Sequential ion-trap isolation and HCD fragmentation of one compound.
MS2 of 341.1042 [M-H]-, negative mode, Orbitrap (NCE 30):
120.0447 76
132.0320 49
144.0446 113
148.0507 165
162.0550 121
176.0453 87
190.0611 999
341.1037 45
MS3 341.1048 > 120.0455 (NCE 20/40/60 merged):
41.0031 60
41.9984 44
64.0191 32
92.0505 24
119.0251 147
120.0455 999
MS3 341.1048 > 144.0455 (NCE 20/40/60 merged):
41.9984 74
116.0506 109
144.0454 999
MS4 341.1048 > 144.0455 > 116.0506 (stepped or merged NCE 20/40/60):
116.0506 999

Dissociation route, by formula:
C17H14FN4O3- -(C10H8FN3O2)-> C7H6NO-
C17H14FN4O3- -(C8H8FN3O2)-> C9H6NO- -(CO)-> C8H6N-
1. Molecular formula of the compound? C17H15FN4O3
2. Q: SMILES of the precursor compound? Cc1ccc(F)c(NC(=O)Cn2cc(-c3nnc(C)o3)ccc2=O)c1
3. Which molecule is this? N-(2-FLUORO-5-METHYLPHENYL)-2-[5-(5-METHYL-1,3,4-OXADIAZOL-2-YL)-2-OXO-1,2-DIHYDROPYRIDIN-1-YL]ACETAMIDE
